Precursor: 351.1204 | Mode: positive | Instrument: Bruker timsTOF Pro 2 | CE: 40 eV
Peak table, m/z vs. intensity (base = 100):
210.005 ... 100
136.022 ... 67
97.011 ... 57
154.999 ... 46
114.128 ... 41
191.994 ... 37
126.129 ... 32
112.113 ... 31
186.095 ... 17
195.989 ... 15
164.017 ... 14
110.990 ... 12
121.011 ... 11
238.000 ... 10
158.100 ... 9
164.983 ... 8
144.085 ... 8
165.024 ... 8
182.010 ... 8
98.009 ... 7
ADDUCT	[M+H]+
NEUTRAL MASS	350.1123
FRAGMENTS	210.005 C9H8NOS2+, 195.989 C8H6NOS2+, 191.994 C9H6NS2+, 186.095 C9H16NOS+, 136.022 C7H6NS+, 126.129 C8H16N+, 114.128 C7H16N+, 112.113 C7H14N+
FORMULA	C17H22N2O2S2
GROUPS	amide, thioether, thiophene
SMILES	CC1CCCN(C(=O)CSCc2cc(-c3cccs3)on2)CC1
